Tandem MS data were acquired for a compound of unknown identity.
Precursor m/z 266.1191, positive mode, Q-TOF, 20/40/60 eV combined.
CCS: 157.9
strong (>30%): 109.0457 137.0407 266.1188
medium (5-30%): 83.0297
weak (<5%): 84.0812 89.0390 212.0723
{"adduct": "[M+H]+", "formula": "C14H16FNO3", "smiles": "Cc1ccc(C(=O)N(CC(=O)O)CC2CC2)cc1F"}
